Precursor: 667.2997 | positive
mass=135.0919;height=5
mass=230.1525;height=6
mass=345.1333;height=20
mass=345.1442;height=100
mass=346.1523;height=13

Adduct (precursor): [2M+Na]+. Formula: C17H18N6O. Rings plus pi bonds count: 12. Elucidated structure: Cn1ncc2c1CCCC2NC(=O)c1ccc(-n2cncn2)cc1. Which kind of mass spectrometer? Bruker timsTOF Pro 2. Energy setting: 20/40 eV combined.
